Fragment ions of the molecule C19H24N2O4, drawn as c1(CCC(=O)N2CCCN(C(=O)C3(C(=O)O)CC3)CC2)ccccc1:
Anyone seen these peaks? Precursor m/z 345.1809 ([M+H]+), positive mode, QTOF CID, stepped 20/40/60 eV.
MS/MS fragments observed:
101.1080 378
105.0705 428
126.0921 167
169.1343 188
195.1136 341
213.1241 999
327.1710 207
345.1816 465
